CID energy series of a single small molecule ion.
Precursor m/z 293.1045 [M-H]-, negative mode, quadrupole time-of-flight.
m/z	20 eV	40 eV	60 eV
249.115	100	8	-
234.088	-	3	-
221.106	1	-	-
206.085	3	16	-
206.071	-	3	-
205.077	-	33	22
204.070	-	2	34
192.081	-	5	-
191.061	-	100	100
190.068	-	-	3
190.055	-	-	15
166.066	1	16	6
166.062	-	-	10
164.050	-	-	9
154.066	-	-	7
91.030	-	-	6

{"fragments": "249.115 C15H13N4-; 166.066 C12H8N-", "formula": "C16H14N4O2", "name": "3-methyl-2-[2-(1-methyl-1H-1,2,3-triazol-5-yl)ethenyl]quinoline-4-carboxylic acid", "smiles": "Cc1c(C=Cc2cnnn2C)nc2ccccc2c1C(=O)O"}
